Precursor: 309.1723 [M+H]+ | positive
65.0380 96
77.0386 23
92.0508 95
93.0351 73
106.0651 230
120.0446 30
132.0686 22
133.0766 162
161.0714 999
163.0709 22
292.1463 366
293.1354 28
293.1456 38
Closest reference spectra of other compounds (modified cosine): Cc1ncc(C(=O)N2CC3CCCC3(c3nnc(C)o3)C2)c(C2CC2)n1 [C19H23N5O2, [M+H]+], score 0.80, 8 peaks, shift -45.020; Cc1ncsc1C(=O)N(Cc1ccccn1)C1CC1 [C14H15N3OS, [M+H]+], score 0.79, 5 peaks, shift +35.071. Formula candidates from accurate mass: C14H28O5S (-2.3 ppm), C10H22ClFN8 (+3.3 ppm), C18H20N4O (+4.3 ppm); 23 CHNOPSFCl formulas within 10 ppm. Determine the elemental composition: C18H20N4O. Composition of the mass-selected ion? C18H21N4O+. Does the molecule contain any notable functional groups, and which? amide; primary amine; benzene ring; pyrimidine. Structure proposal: Cc1ncc(C(=O)NC2Cc3ccccc3C2N)c(C2CC2)n1. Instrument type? Bruker timsTOF Pro 2. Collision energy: stepped 20/40/60 eV. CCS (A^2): 181.3.
